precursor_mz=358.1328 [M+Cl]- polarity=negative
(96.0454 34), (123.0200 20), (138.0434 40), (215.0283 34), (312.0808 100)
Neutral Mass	323.1634
Candidate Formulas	C19H21N3O2 (+0.1 ppm), C11H22F5N3O2 (+0.6 ppm), C12H21N9S (-2.1 ppm), C13H27Cl2N5 (-2.9 ppm), C16H22FN3O3 (-3.5 ppm); 14 CHNOPSFCl formulas within 5 ppm
Formula	C19H21N3O2
Fragments	123.0200 C5H3N2O2-; 96.0454 C5H6NO-
Groups	lactam; urea; benzene ring
Smiles	c1c(C)cc(C)cc1NC(=O)NC1CCN(c2ccccc2)C1=O
Name	1-(3,5-DIMETHYLPHENYL)-3-(2-OXO-1-PHENYLPYRROLIDIN-3-YL)UREA
Instrument	Orbitrap ID-X, MSn scans merged into one pseudo-MS2
Collision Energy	merged NCE 15/20/40/60
